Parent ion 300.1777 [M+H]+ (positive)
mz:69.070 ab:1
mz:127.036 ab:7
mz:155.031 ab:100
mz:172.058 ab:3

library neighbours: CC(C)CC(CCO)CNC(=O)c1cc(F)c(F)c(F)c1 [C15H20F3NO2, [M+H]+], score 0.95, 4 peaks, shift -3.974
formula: C16H23F2NO2
smiles: CCC(CC)(CCO)CNC(=O)c1cc(C)c(F)cc1F
name: N-(2,2-diethyl-4-hydroxybutyl)-2,4-difluoro-5-methylbenzamide
instrument: Bruker timsTOF Pro 2
collision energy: 40 eV
ccs: 167.7
